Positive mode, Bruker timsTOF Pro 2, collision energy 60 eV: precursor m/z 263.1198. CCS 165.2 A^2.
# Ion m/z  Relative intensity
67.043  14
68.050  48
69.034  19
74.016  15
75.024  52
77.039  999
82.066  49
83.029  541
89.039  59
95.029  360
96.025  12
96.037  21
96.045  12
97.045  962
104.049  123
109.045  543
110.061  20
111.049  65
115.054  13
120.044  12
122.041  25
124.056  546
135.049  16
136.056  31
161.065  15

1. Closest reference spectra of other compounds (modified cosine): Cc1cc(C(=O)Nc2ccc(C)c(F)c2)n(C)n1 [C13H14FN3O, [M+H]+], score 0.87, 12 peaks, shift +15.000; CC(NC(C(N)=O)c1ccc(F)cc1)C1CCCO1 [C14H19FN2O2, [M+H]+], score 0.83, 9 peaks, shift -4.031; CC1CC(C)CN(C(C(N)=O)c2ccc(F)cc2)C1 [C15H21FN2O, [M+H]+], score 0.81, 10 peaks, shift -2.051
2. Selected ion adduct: [M+H]+
3. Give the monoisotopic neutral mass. 262.1118
4. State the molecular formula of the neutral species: C14H15FN2O2
5. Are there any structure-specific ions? 109.045 = fluorobenzyl; 77.039 = phenyl
6. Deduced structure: Cc1ccc(NC(=O)Cc2c(C)noc2C)cc1F
